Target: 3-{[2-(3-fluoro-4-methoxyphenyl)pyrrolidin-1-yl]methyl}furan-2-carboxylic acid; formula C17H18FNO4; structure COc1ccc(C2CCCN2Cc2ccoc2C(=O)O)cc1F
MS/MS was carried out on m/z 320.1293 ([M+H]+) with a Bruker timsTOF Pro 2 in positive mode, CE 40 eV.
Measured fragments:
97.029 (I=110) = C5H5O2+
109.045 (I=393) = C7H6F+
123.061 (I=101) = C8H8F+
125.024 (I=667) = C6H5O3+
125.040 (I=148) = C7H6FO+
127.055 (I=119) = C7H8FO+
137.040 (I=142) = C8H6FO+
139.056 (I=628) = C8H8FO+
146.053 (I=78) = C10H7F+
147.061 (I=403) = C10H8F+
148.068 (I=427) = C10H9F+
149.040 (I=123) = C9H6FO+
151.056 (I=79) = C9H8FO+
159.081 (I=78) = C11H11O+
164.063 (I=538) = C10H9FO+
179.087 (I=1000) = C11H12FO+
